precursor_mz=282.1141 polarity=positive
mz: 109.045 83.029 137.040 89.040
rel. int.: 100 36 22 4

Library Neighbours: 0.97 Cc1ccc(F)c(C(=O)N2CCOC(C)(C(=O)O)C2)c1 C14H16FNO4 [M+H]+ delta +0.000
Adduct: [M+H]+
Candidate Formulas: C14H16FNO4 (+1.7 ppm), C12H18F3NOS (+2.5 ppm), C10H21ClN3O2P (+3.0 ppm), C14H19NO3S (-6.2 ppm), C11H16N5O2P (+9.5 ppm); 25 CHNOPSFCl formulas within 10 ppm
Formula: C14H16FNO4
Precursor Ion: C14H17FNO4+
Diagnostic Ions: 109.045 = fluorobenzyl
Smiles: Cc1cc(C(=O)N2CCOCC2CC(=O)O)ccc1F
Instrument: Bruker timsTOF Pro 2
Collision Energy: 60 eV
Ccs: 160.0
